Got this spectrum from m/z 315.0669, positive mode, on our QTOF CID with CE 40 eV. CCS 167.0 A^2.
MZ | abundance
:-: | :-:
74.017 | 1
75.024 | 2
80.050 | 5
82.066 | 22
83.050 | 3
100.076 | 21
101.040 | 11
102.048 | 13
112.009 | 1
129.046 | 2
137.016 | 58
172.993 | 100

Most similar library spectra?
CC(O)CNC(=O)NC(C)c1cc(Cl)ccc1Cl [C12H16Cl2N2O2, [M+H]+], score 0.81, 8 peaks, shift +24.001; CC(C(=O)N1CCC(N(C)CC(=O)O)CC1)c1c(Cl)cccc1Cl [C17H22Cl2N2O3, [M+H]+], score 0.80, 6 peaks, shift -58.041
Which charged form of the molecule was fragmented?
[M+H]+
Molecular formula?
C14H16Cl2N2O2
Degrees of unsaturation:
7
Translate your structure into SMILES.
C#CCC(CO)NC(=O)NC(C)c1cc(Cl)ccc1Cl
